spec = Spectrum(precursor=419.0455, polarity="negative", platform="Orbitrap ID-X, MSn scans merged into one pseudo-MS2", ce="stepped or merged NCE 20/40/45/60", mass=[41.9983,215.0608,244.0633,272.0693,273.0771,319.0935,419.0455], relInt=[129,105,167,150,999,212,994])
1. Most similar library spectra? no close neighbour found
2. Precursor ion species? [M-H]-
3. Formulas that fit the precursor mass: C16H16F3N2O4PS (+1.7 ppm), C12H20Cl2F2N6S2 (-2.0 ppm), C21H8N8OS (-3.3 ppm), C22H14Cl2N4O (-4.0 ppm); 152 CHNOPSFCl formulas within 5 ppm
4. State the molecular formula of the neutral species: C22H14Cl2N4O
5. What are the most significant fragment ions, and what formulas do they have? 273.0771 C16H9N4O-, 244.0633 C13H11ClN3-, 215.0608 C15H7N2-, 41.9983 CNO-
6. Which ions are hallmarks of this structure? 41.9983 = cyanate
7. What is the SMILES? c1(-c2n[nH]c3ccc(NC(=O)c4c(Cl)cccc4Cl)cc23)ccc2[nH]ccc2c1
8. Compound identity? MD2-TLR4-IN-1
